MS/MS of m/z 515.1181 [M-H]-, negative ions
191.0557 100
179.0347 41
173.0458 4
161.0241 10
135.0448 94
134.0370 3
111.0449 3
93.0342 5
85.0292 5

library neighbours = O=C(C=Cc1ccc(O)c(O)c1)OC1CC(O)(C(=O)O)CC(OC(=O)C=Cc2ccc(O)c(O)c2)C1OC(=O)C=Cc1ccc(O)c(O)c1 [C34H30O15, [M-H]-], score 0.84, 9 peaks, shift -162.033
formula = C25H24O12
fragments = 191.0557 C7H11O6-, 179.0347 C9H7O4-, 135.0448 C8H7O2-
diagnostic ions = 191.0557 = quinate; 179.0347 = caffeate
class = Organic oxygen compounds > Organooxygen compounds > Alcohols and polyols
np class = Shikimates and Phenylpropanoids > Phenylpropanoids (C6-C3)
smiles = O=C(C=Cc1ccc(O)c(O)c1)OC1CC(OC(=O)C=Cc2ccc(O)c(O)c2)(C(=O)O)CC(O)C1O
name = Cynarin
reported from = Echinacea angustifolia, Cynara cardunculus, Echinacea purpurea, Xanthium strumarium, among others
instrument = Orbitrap ID-X
collision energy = NCE 60
